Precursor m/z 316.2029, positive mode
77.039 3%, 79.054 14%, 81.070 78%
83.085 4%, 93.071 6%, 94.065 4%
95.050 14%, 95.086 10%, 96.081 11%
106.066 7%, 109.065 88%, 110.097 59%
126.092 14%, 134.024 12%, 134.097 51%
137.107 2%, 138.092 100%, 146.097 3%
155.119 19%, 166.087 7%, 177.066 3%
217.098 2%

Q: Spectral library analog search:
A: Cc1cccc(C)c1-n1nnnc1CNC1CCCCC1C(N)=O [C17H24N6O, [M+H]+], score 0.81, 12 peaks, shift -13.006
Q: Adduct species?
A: [M+H]+
Q: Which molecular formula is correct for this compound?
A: C18H25N3O2
Q: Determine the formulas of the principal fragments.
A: 138.092 C8H12NO+; 109.065 C7H9O+; 81.070 C6H9+
Q: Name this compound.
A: 2-{[2-(2-methyl-2,3-dihydro-1H-indol-1-yl)-2-oxoethyl]amino}cyclohexane-1-carboxamide
Q: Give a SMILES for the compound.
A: CC1Cc2ccccc2N1C(=O)CNC1CCCCC1C(N)=O
Q: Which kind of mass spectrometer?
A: Bruker timsTOF Pro 2
Q: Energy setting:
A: 40 eV
Q: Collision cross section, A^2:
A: 181.2
